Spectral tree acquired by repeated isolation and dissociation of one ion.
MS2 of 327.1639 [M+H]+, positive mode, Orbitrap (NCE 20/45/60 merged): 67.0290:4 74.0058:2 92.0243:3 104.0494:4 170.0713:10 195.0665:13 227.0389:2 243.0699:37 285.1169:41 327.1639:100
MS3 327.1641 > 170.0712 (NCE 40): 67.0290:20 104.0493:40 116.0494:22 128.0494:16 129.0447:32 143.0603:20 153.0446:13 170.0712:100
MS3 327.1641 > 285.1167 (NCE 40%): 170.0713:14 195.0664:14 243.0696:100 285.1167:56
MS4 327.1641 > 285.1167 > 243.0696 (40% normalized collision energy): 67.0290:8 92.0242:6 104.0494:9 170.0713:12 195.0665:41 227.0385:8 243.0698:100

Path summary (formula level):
C18H23N4S+ -(C3H6)-> C15H17N4S+ -(C3H6)-> C12H11N4S+
formula: C18H22N4S
smiles: CCCN(CCC)c1nc(SC)nc(-c2ccccc2)c1C#N
